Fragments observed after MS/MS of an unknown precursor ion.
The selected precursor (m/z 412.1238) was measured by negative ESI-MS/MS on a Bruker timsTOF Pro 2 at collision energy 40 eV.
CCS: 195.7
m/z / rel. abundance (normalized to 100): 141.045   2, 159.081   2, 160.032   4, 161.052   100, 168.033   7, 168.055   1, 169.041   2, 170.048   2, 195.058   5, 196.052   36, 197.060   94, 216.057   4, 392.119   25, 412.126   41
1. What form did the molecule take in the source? [M-H]-
2. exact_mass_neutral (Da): 413.1306
3. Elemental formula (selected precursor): C22H20ClFN3O2-
4. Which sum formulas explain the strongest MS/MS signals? 392.119 C22H19ClN3O2-, 197.060 C13H9O2-, 161.052 C9H6FN2-
5. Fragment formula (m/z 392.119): C22H19ClN3O2-
6. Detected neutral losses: FH (hydrogen fluoride) to 392.119
7. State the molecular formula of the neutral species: C22H21ClFN3O2
8. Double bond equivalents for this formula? 13
9. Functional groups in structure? amide, benzene ring, pyrazole, aryl fluoride, aryl chloride
10. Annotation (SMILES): O=C(NCC1(c2ccc(Cl)cc2)CCOCC1)c1c[nH]nc1-c1ccccc1F
